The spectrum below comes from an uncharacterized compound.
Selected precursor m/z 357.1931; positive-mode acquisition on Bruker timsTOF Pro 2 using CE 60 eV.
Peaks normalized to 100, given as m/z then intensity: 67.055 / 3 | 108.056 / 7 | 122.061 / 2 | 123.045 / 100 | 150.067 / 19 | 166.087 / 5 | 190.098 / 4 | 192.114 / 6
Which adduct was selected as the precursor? [M+H]+
Molecular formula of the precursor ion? C19H25N4O3+
Neutral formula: C19H24N4O3
What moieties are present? amide, aniline nitrogen, morpholine, pyrrolidine, furan, pyrimidine
Predicted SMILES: Cc1cc(C)c(C(=O)N2CCOC(c3ccnc(N4CCCC4)n3)C2)o1
